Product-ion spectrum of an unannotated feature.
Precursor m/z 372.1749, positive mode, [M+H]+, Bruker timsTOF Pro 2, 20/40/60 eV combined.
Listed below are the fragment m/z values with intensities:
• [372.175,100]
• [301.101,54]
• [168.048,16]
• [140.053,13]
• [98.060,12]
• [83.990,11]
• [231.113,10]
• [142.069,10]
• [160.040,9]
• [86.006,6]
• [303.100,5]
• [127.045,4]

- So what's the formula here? C20H25N3O2S
- Give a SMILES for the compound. Cc1c(NC(=O)c2cnc(C(C)(C)C)s2)cccc1C(=O)N1CCCC1
- Compound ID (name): 2-tert-butyl-N-[2-methyl-3-(pyrrolidine-1-carbonyl)phenyl]-1,3-thiazole-5-carboxamide
